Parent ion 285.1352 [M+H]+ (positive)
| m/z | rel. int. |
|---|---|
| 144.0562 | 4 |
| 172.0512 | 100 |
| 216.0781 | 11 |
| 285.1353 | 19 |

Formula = C15H16N4O2
Precursor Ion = C15H17N4O2+
Fragments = 216.0781 C11H10N3O2+; 172.0512 C9H6N3O+; 144.0562 C8H6N3+
Smiles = O=C(c1cccc(-c2ncn[nH]2)c1)N1CCOCC12CC2
Instrument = Bruker timsTOF Pro 2
Collision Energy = 20 eV
Ccs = 165.4
